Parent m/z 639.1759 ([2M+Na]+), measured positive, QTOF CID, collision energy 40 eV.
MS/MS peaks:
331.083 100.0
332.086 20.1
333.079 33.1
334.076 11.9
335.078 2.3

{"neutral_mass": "308.0928", "formula": "C15H17ClN2O3"}
